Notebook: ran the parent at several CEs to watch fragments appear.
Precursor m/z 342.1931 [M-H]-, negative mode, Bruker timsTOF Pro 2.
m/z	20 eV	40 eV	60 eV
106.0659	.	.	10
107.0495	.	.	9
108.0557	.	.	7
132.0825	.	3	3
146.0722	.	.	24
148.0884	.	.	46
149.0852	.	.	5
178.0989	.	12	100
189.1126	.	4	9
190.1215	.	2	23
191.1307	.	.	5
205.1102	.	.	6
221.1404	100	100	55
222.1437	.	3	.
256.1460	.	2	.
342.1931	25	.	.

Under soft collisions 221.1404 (C11H17N4O-) leads; under hard collisions 178.0989 (C9H12N3O-) leads.
fragments	221.1404 C11H17N4O-, 190.1215 C12H16NO-, 178.0989 C9H12N3O-, 148.0884 C8H10N3-, 146.0722 C8H8N3-
formula	C18H25N5O2
smiles	C1C(C2CC2)C(c2nc(COC)n[nH]2)CN1C(=O)c1cc[nH]c1CC
